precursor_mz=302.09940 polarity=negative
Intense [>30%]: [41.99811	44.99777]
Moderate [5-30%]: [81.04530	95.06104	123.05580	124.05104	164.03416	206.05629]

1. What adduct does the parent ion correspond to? [M+HCOO]-
2. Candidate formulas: C10H15N3O5 (+0.1 ppm), C10H21ClFNOS (-1.7 ppm), C13H20ClNS (+2.7 ppm), C11H19N3S2 (-3.3 ppm); 9 CHNOPSFCl formulas within 5 ppm
3. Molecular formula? C10H15N3O5
4. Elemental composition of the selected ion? C11H16N3O7-
5. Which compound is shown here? 5-Methylcytidine
6. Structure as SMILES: Cc1cn(C2OC(CO)C(O)C2O)c(=O)nc1N
7. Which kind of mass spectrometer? Orbitrap ID-X
8. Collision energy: NCE 60%
